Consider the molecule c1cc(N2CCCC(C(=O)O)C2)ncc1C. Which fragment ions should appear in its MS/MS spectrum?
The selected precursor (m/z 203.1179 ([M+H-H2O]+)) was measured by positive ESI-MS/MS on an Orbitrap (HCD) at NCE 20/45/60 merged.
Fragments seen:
Product m/z|intensity|Annotation
65.0387|7|C5H5+
67.0541|7|C5H7+
110.0601|21|C6H8NO+
121.0760|9|C7H9N2+
133.0763|15|C8H9N2+
147.0917|19|C9H11N2+
175.1231|28|C11H15N2+
203.1177|100|C12H15N2O+
